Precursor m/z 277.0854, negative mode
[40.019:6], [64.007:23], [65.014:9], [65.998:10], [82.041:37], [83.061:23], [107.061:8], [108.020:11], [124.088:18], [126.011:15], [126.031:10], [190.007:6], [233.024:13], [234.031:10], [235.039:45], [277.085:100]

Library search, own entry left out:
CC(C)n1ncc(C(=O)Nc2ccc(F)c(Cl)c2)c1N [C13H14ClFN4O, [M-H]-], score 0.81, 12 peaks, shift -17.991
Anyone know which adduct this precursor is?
[M-H]-
Mass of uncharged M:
278.0934
Possible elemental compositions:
C13H23ClS2 (-1.1 ppm), C11H19O6P (+2.7 ppm), C13H15ClN4O (-2.7 ppm); 17 CHNOPSFCl formulas within 5 ppm
Write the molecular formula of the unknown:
C13H15ClN4O
Main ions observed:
235.039 C10H8ClN4O-, 234.031 C10H7ClN4O-, 233.024 C10H6ClN4O-, 126.011 C6H5ClN-, 124.088 C6H10N3-, 108.020 C4H2N3O-, 82.041 C3H4N3-, 64.007 C3N2-
Which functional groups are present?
amide; benzene ring; pyrazole; aryl chloride
In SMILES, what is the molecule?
CC(C)n1ncc(C(=O)Nc2ccc(Cl)cc2)c1N
Instrument:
Orbitrap ID-X, MSn scans merged into one pseudo-MS2
Collision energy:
merged NCE 20/30/40/60
